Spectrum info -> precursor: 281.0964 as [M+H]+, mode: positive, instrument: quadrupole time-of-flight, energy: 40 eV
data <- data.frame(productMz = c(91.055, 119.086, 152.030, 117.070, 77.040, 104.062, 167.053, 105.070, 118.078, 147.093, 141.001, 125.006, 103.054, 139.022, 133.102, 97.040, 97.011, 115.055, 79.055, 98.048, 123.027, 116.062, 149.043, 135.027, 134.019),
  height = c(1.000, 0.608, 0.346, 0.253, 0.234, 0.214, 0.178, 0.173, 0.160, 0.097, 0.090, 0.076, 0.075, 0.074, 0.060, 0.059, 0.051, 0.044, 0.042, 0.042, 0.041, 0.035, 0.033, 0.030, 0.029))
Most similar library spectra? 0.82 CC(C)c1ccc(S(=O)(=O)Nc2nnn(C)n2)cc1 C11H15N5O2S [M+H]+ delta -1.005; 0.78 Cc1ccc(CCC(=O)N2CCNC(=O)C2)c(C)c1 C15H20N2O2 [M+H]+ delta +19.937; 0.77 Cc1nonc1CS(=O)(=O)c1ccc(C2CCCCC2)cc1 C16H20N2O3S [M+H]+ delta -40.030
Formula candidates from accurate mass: C8H11F3N6O2 (-1.6 ppm), C13H16N2O3S (+3.4 ppm), C12H19Cl2FN2 (-6.5 ppm), C15H17ClO3 (+8.9 ppm); 35 CHNOPSFCl formulas within 10 ppm
Determine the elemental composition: C13H16N2O3S
Assign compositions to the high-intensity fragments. 167.053 C9H11OS+; 152.030 C8H8OS+; 119.086 C9H11+; 117.070 C9H9+; 105.070 C8H9+; 104.062 C8H8+; 91.055 C7H7+; 77.040 C6H5+
Structure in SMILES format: Cc1nonc1CS(=O)(=O)c1ccc(C(C)C)cc1
